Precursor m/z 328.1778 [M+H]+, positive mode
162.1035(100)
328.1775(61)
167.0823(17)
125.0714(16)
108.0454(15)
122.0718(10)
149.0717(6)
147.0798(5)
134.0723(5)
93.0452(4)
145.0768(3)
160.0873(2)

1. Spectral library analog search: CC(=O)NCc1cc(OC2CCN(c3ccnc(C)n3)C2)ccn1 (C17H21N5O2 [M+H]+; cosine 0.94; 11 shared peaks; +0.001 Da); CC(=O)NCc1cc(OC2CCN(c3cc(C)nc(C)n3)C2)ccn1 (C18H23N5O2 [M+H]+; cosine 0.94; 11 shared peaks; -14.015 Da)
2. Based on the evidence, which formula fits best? C17H21N5O2
3. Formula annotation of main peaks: 167.0823 C8H11N2O2+; 162.1035 C9H12N3+; 125.0714 C6H9N2O+
4. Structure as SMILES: CC(=O)NCc1cc(OC2CCN(c3cc(C)ncn3)C2)ccn1
5. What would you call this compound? N-[(4-{[1-(6-methylpyrimidin-4-yl)pyrrolidin-3-yl]oxy}pyridin-2-yl)methyl]acetamide
6. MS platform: Bruker timsTOF Pro 2
7. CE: 20/40/60 eV combined
8. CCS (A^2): 166.7
